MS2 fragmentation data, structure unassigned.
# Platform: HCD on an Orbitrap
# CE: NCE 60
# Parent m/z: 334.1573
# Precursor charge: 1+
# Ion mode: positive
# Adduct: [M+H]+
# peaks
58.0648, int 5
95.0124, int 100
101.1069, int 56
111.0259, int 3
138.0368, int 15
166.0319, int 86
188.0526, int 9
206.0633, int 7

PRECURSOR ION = C17H24N3O2S+
FRAGMENTS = 188.0526 C11H10NS+, 166.0319 C8H8NOS+, 138.0368 C7H8NS+, 101.1069 C5H13N2+, 95.0124 C5H3O2+
FORMULA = C17H23N3O2S
GROUPS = amide, tertiary amine, piperazine, furan, thiophene
SMILES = C(=O)(Nc1sc(C)c(C)c1CN1CCN(C)CC1)c1ccco1
